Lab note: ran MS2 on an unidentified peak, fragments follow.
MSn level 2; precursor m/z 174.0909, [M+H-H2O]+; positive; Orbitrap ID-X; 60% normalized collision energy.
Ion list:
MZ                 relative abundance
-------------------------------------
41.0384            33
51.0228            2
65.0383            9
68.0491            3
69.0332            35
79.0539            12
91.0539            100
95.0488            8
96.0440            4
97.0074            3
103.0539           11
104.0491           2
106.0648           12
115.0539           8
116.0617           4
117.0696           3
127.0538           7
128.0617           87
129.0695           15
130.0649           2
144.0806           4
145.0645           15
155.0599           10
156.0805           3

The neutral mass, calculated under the [M+H-H2O]+ assumption, is 174.0909 + 17.0033 = 191.0942 Da.
Formula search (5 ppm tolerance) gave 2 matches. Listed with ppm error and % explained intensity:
C11H13NO2 -2.3 ppm, 97%
C11H13NO2 is favoured by the fragmentation data (-2.3 ppm; RDBE 6).
Formulas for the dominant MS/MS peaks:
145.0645 C10H9O+, loss of CH3N
129.0695 C10H9+, loss of CH3NO
128.0617 C10H8+, loss of CH4NO
91.0539 C7H7+, loss of C4H5NO; benzyl/tropylium
79.0539 C6H7+, loss of C5H5NO
69.0332 C4H5O+, loss of C7H7N
41.0384 C3H5+, loss of C8H7NO
Putative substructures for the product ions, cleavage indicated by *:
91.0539 *C(*)c1ccccc1
79.0539 *c1ccccc1
Final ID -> O=C(O)C1CCNC1c1ccccc1 | C11H13NO2
